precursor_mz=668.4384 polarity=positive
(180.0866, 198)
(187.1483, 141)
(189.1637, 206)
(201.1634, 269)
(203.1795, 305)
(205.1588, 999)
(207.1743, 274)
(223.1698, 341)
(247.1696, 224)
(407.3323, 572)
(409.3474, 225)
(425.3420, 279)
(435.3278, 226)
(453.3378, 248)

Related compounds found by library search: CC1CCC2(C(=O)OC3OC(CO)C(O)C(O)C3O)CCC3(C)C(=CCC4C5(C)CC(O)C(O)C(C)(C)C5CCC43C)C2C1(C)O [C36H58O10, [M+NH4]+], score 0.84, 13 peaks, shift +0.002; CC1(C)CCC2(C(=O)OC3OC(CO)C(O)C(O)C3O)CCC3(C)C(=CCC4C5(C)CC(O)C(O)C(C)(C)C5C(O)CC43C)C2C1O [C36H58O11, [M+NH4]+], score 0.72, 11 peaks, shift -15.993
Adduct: [M+NH4]+
Neutral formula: C36H58O10
Which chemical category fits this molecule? Lipids and lipid-like molecules > Prenol lipids > Triterpenoids
Origin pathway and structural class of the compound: Terpenoids; Triterpenoids
Tentative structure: CC1(C)CCC2(C(=O)OC3OC(CO)C(O)C(O)C3O)CCC3(C)C(=CCC4C5(C)CC(O)C(O)C(C)(C)C5CCC43C)C2C1O
Which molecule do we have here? Arjunetin
Instrument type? Orbitrap ID-X
Energy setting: NCE 20%
